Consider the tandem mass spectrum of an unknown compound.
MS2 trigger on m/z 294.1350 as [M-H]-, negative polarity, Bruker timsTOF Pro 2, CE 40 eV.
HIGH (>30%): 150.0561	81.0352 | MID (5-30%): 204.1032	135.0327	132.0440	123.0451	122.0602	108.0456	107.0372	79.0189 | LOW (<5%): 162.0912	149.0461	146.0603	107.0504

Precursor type [M-H]-; M(neutral) = 294.1350 + 1.0073 = 295.1423 Da.
Considering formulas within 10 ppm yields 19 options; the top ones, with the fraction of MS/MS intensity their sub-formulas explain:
C15H21NO5 +1.0 ppm, 100%
C16H17N5O -3.5 ppm, 100%
C13H18FN5O2 -7.4 ppm, 100%
C14H22N3O2P -9.1 ppm, 99%
C15H22ClN3O -9.7 ppm, 99%
Both C15H21NO5 and C16H17N5O annotate the same product ions, yet the formula is C15H21NO5 (+1.0 ppm, RDBE 6).
Product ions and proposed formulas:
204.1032 C12H14NO2-, loss of C3H6O3
150.0561 C8H8NO2-, loss of C7H12O3
135.0327 C7H5NO2-, loss of C8H15O3
132.0440 C8H6NO-, loss of C7H14O4
123.0451 C7H7O2-, loss of C8H13NO3
122.0602 C7H8NO-, loss of C8H12O4
108.0456 C6H6NO-, loss of C9H14O4
81.0352 C5H5O-, loss of C10H15NO4
79.0189 C5H3O-, loss of C10H17NO4
Which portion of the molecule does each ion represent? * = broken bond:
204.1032 *C1CC(*)(NC(=O)c2coc(C)c2)C1(C)C
123.0451 *C1CC(*)(C(=O)O)C1(C)C
81.0352 *c1coc(C)c1
79.0189 *c1coc(C)c1
Formula C15H21NO5 - structure CCOC1CC(NC(=O)c2coc(C)c2)(C(=O)O)C1(C)C.
Closely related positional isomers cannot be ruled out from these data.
